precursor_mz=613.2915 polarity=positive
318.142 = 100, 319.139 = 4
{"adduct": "[2M+Na]+", "formula": "C12H20F3N3O2", "rdbe": "3", "instrument": "Bruker timsTOF Pro 2", "collision_energy": "40 eV", "ccs": "242.6"}
